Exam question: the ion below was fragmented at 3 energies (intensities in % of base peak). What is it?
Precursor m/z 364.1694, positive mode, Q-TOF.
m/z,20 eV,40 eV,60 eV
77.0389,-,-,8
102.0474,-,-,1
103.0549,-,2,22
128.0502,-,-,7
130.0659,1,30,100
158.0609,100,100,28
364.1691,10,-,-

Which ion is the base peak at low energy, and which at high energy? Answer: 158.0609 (C10H8NO+) and 130.0659 (C9H8N+), respectively.
Q: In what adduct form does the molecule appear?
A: [M+H]+
Q: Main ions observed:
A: 158.0609 C10H8NO+, 130.0659 C9H8N+
Q: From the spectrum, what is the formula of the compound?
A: C18H25N3O3S
Q: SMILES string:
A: CCS(=O)(=O)N(C)C1CCN(C(=O)c2cccc3c2ccn3C)CC1
